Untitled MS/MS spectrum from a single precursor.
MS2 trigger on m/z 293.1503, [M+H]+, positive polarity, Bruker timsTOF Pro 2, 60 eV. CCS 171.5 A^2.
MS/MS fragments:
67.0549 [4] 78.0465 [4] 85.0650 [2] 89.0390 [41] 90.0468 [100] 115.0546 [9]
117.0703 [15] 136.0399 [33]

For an [M+H]+ ion, the uncharged species has mass 293.1503 - 1.0073 = 292.1430 Da.
Searched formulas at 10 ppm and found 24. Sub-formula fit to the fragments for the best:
C15H20N2O4 +2.5 ppm, 100%
C13H17FN6O -6.0 ppm, 100%
C6H19F3N8S +8.5 ppm, 94%
Equal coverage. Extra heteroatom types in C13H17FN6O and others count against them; C15H20N2O4 stands (+2.5 ppm, RDBE 7).
MS2 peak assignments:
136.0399 C7H6NO2+, loss of C8H15NO2
117.0703 C9H9+, loss of C6H12N2O4
115.0546 C9H7+, loss of C6H14N2O4
78.0465 C6H6+, loss of C9H15N2O4
67.0549 C5H7+, loss of C10H14N2O4
Likely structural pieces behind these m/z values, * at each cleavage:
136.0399 *C(*)c1cccc([N+](=O)[O-])c1
117.0703 *c1cccc(C(*)CC)c1
115.0546 *c1cccc(C(*)CC)c1
78.0465 *c1cccc(*)c1
With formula C15H20N2O4, the structure that explains the spectrum is CCC(NC(=O)C1CCOCC1)c1cccc([N+](=O)[O-])c1.
